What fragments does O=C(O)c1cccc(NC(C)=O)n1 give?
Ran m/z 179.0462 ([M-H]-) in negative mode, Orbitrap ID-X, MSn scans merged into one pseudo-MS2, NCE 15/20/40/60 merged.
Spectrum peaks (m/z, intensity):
40.019 = 0.03
41.003 = 0.03
66.035 = 0.08
91.030 = 0.02
93.046 = 1.00
135.056 = 0.42
